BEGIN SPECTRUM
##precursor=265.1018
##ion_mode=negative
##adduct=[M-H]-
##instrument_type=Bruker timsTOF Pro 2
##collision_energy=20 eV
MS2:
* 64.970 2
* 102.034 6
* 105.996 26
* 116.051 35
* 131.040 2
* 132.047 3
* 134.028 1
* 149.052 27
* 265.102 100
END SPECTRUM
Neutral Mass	266.1089
Precursor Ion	C13H17N2O2S-
Fragments	149.052 C5H11NO2S-; 116.051 C8H6N-; 105.996 C2H4NO2S-
Formula	C13H18N2O2S
Rdbe	6
Groups	nitrile, sulfonamide, benzene ring
Smiles	CC(C)C(C)NS(=O)(=O)Cc1ccc(C#N)cc1
